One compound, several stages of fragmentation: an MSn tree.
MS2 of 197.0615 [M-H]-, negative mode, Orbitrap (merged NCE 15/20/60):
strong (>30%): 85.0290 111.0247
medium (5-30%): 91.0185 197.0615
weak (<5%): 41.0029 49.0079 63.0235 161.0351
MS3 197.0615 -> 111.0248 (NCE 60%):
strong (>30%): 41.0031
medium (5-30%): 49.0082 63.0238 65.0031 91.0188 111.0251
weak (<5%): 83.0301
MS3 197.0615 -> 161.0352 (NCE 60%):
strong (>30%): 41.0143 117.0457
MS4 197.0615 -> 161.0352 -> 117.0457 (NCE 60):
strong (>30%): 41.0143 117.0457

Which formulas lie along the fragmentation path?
C10H10FO3- -(C4H6O2)-> C6H4FO-
Formula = C10H11FO3
Smiles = CC(C)(Oc1ccc(F)cc1)C(=O)O
Name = 2-(4-fluorophenoxy)-2-methylpropanoic acid
